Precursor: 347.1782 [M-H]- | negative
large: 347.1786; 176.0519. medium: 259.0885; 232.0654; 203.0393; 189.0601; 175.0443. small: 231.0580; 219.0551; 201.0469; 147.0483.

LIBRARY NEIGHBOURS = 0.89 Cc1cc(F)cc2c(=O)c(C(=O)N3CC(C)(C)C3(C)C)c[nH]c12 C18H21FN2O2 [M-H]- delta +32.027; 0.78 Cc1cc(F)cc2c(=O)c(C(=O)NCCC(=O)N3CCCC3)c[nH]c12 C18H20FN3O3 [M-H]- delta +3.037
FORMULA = C19H25FN2O3
GROUPS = amide; alcohol; benzene ring; pyridine; aryl fluoride
SMILES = Cc1cc(F)cc2c(=O)c(C(=O)NCC(CCO)CC(C)C)c[nH]c12
INSTRUMENT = Bruker timsTOF Pro 2
COLLISION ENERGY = 40 eV
CCS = 187.5
